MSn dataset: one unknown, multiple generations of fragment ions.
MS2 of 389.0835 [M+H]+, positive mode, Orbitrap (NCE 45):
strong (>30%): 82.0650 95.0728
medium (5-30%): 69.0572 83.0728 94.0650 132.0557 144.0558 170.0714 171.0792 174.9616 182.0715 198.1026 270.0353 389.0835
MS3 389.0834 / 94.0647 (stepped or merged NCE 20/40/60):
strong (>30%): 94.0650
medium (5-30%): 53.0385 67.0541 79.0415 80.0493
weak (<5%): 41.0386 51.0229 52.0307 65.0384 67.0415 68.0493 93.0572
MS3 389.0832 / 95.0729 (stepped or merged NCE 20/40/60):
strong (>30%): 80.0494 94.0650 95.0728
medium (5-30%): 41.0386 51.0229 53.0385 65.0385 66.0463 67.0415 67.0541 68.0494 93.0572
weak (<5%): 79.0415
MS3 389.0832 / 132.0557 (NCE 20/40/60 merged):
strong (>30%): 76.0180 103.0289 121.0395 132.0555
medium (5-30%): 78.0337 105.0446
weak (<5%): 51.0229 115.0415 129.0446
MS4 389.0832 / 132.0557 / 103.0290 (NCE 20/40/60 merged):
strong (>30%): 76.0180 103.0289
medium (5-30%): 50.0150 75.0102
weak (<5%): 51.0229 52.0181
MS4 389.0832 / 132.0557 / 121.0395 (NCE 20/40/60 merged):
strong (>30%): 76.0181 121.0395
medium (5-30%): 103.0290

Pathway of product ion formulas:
C18H18ClN4O2S+, minus C12H10ClN3O2S gives C6H8N+
C18H18ClN4O2S+, minus C12H9ClN3O2S gives C6H9N+
C18H18ClN4O2S+, minus C11H12ClNO2S gives C7H6N3+, minus CH3N gives C6H3N2+
1. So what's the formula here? C18H17ClN4O2S
2. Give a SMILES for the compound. C12CCN(S(=O)(=O)c3ccccc3Cl)C1CN(c1ccc(C#N)cn1)C2
